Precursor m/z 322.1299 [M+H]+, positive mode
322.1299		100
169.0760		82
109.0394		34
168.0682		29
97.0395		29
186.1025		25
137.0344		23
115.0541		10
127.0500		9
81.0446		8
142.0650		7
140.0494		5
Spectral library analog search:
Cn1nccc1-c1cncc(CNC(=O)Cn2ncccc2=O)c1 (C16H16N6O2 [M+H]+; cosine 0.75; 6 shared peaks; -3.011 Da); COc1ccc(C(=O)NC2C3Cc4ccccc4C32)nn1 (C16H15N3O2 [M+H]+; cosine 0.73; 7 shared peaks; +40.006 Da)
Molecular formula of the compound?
C17H15N5O2
Main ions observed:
169.0760 C11H9N2+; 168.0682 C11H8N2+; 109.0394 C5H5N2O+
Which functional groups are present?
amide, pyridine
Structure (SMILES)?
c1(-c2ncccc2CNC(=O)Cn2ncccc2=O)cccnc1
Instrument:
Orbitrap ID-X, MSn scans merged into one pseudo-MS2
Energy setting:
stepped or merged NCE 20/30/40/45/60
